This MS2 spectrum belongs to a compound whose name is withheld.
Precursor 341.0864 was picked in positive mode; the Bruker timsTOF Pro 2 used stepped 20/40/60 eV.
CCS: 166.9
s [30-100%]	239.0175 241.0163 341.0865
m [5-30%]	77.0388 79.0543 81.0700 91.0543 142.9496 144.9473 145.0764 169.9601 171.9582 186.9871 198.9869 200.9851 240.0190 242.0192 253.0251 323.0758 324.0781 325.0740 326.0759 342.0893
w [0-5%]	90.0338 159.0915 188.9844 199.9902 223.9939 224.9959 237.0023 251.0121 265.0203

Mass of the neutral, [M+H]+ basis: 341.0864 - 1.0073 = 340.0791 Da
The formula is C15H21BrN2O2 (+1.4 ppm, RDBE 6).
Breaking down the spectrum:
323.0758 C15H20BrN2O+, loss of water (H2O)
239.0175 C10H12BrN2+, loss of C5H10O2
198.9869 C7H8BrN2+, loss of C8H14O2
169.9601 C6H5BrN+, loss of C9H17NO2
79.0543 C6H7+, loss of C9H15BrN2O2
For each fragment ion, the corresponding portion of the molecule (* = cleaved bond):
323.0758 *C1CCOCC1C1CCCN1c1ccc(Br)c(C)n1
239.0175 *C1CCCN1c1ccc(Br)c(C)n1
198.9869 *CN(*)c1ccc(Br)c(C)n1
169.9601 *c1ccc(Br)c(C)n1
Confirmed: Cc1nc(N2CCCC2C2COCCC2O)ccc1Br (C15H21BrN2O2).
